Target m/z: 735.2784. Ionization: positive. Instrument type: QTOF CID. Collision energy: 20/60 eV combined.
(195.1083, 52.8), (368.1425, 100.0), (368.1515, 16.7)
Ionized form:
[2M+H]+
Determine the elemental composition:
C17H22FN3O3S
Formula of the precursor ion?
C34H45F2N6O6S2+
